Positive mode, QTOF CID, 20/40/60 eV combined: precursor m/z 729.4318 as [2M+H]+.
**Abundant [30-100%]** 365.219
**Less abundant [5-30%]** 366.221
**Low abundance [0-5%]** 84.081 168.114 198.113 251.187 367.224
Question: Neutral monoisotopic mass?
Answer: 364.2111
Question: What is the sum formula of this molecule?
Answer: C18H28N4O4
Question: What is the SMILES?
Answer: C1C(n2ncc(N(C)C(C)C)cc2=O)CCCN1C(=O)C1COCCO1
Question: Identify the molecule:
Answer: 2-[1-(1,4-dioxane-2-carbonyl)piperidin-3-yl]-5-[methyl(propan-2-yl)amino]-2,3-dihydropyridazin-3-one
